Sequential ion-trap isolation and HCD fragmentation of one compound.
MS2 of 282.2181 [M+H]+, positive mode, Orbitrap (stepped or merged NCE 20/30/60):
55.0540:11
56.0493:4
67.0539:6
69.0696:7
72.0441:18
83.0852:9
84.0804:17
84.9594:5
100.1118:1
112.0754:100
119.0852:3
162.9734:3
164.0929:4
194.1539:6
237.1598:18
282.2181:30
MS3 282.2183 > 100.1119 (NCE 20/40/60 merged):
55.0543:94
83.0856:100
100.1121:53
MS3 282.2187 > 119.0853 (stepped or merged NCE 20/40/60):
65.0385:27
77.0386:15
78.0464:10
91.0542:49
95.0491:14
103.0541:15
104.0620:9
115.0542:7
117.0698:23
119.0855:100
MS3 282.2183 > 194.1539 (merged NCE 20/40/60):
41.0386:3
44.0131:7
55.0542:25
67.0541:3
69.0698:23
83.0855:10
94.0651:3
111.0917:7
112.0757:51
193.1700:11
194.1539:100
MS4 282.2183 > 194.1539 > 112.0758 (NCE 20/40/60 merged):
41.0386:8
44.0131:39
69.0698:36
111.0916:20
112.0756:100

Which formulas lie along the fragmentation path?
C15H28N3O2+ -(C9H14N2O2)-> C6H14N+
C15H28N3O2+ -(C3H8N2O)-> C12H20NO+ -(C6H10)-> C6H10NO+
FORMULA: C15H27N3O2
SMILES: CN(C)C(=O)N1CCC(C(=O)NC2CCCCC2)CC1
